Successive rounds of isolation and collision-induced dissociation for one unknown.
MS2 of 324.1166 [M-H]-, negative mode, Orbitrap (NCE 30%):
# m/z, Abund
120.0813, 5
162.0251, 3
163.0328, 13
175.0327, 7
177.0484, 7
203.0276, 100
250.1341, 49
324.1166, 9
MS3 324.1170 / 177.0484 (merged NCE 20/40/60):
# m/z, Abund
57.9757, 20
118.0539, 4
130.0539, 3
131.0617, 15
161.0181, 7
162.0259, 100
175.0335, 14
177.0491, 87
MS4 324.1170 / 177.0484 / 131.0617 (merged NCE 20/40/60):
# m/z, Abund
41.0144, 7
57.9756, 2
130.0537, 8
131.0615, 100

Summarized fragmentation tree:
C18H18N3OS-, minus C9H9NO gives C9H9N2S-, minus CH2S gives C8H7N2-
1. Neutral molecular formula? C18H19N3OS
2. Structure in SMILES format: c1c(C)ccc2nc(SCC(=O)Nc3ccc(C)c(C)c3)[nH]c12
